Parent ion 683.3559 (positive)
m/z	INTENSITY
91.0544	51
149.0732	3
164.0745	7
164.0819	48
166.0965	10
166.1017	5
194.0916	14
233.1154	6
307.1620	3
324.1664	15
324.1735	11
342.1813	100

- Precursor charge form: [2M+H]+
- What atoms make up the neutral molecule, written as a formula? C19H23N3O3
- Elemental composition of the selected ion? C38H47N6O6+
- Functional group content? amide; alcohol; benzene ring
- Report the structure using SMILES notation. Cn1nc2c(cc1=O)CN(C(=O)C(C)(O)CCc1ccccc1)CC2
- MS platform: Bruker timsTOF Pro 2
- Which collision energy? 60 eV
- Collision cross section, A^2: 254.8
